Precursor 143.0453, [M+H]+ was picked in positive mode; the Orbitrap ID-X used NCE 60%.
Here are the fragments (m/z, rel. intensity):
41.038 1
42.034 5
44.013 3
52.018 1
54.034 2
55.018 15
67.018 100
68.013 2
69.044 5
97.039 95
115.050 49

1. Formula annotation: C5H6N2O3
2. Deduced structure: O=C(O)CC1=NNC(=O)C1
